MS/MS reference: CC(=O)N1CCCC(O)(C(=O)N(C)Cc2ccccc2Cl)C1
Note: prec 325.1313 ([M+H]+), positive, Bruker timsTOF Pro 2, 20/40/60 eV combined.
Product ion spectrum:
89.040=5 (C7H5+)
99.001=3
100.077=9 (C5H10NO+)
110.061=2 (C6H8NO+)
125.016=100 (C7H6Cl+)
142.087=4 (C7H12NO2+)
156.058=7 (C8H11ClN+)
168.067=2 (C8H10NO3+)
265.111=4 (C14H18ClN2O+)
283.122=9 (C14H20ClN2O2+)
325.132=22 (C16H22ClN2O3+)
Collision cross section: 169.2
